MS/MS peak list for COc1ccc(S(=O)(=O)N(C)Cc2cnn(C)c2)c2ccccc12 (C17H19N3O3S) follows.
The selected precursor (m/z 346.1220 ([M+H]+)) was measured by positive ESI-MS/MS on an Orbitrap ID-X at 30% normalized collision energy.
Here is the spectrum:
221.0269/1.00 173.0599/0.42 95.0603/0.30 157.0649/0.25 175.0756/0.09
346.1224/0.06 125.0947/0.04 124.0870/0.04 264.0691/0.02
